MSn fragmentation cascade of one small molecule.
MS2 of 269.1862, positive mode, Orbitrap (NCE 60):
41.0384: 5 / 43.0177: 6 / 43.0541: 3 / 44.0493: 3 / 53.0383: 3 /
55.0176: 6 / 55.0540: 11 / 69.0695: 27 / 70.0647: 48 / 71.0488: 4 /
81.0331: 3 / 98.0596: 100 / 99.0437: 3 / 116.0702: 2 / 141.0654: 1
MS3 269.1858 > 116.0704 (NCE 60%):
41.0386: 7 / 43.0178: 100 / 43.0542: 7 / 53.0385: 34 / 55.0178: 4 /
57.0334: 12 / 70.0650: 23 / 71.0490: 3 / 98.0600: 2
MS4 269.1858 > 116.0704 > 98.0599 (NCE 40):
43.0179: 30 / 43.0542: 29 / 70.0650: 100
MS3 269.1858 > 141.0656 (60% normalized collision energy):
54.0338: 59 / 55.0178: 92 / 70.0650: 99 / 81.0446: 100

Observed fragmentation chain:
C14H25N2O3+ -(C9H15NO)-> C5H10NO2+ -(H2O)-> C5H8NO+
C14H25N2O3+ -(C8H16O)-> C6H9N2O2+
Question: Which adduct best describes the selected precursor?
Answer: [M+H]+
Question: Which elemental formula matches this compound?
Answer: C14H24N2O3
Question: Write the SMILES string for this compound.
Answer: N(C(=O)NC1CC(C(=O)O)C1)C(C)C1CCCCC1
